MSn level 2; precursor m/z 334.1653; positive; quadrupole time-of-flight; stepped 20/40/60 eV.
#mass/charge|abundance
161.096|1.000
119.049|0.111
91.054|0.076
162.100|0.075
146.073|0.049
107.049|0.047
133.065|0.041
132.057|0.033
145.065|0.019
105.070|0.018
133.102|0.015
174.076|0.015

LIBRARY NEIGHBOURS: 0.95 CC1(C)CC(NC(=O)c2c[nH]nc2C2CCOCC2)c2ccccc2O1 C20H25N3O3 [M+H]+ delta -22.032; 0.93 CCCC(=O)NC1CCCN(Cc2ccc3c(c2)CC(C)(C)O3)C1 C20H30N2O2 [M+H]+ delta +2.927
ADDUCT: [M+H]+
CANDIDATE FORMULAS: C18H23NO5 (+1.2 ppm), C19H19N5O (-2.8 ppm), C12H24N5O4P (+4.3 ppm); 39 CHNOPSFCl formulas within 10 ppm
FORMULA: C18H23NO5
DIAGNOSTIC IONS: 91.054 = benzyl/tropylium
SMILES: c12ccccc1C(NC(=O)C1=CC(O)C(O)C(O)C1)CC(C)(C)O2
